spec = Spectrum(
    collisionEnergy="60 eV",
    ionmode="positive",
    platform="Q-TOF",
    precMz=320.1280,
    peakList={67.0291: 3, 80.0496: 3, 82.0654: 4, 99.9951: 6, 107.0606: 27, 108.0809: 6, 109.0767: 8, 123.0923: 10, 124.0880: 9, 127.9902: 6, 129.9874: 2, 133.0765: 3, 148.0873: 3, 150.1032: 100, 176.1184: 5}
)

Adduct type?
[M+H]+
Formula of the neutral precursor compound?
C15H18ClN5O
Output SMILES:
Cc1cc(C)nc(N2CCN(C(=O)c3cc(Cl)c[nH]3)CC2)n1
